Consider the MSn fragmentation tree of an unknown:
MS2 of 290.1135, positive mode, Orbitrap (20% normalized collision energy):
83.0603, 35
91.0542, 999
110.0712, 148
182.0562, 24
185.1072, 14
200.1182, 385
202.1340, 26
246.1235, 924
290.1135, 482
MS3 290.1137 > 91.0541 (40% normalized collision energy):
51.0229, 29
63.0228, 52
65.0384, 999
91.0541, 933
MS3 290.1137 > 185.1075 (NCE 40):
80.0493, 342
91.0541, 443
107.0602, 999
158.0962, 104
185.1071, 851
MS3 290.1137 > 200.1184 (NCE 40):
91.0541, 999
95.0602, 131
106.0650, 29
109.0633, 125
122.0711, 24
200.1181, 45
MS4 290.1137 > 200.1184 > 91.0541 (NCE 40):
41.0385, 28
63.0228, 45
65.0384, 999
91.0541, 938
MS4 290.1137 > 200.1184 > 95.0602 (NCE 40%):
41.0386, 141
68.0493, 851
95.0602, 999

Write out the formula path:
C14H16N3O4+ -(C7H9N3O4)-> C7H7+
C14H16N3O4+ -(C2H2O4)-> C12H14N3+ -(C5H7N3)-> C7H7+
C14H16N3O4+ -(C2H2O4)-> C12H14N3+ -(C7H7N)-> C5H7N2+
Question: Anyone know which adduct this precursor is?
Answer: [M+H]+
Question: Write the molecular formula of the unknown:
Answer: C14H15N3O4
Question: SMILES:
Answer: O=C(NC(Cc1cnc[nH]1)C(=O)O)OCc1ccccc1
Question: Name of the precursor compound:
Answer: Z-His-OH
